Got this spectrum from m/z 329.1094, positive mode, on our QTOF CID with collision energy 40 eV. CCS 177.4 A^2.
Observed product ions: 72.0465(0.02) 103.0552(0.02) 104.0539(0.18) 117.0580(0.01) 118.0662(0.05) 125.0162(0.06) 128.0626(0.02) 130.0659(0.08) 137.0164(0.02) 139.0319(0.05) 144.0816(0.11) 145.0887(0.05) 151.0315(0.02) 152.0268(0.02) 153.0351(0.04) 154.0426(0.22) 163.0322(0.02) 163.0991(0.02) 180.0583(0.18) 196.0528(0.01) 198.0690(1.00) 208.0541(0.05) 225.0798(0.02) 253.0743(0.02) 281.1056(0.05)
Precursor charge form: [M+H]+. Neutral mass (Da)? 328.1012. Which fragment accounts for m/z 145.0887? C10H11N+. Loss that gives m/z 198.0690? C5H9NOS. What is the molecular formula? C15H21ClN2O2S. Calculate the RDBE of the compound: 6. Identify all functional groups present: amide; primary amine; thioether; benzene ring; morpholine; aryl chloride. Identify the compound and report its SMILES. CSCCC(N)C(=O)N1CCOC(c2ccccc2Cl)C1.
